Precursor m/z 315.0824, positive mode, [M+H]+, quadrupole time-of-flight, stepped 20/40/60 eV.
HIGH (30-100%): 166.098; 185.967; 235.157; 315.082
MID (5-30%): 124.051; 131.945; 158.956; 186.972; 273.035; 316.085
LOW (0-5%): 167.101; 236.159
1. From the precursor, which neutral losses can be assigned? C3H6 (propene) to 273.035; BrH (hydrogen bromide) to 235.157
2. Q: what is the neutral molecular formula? C12H19BrN4O
3. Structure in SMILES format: CCCNC(=O)CN(CCC)c1ncncc1Br
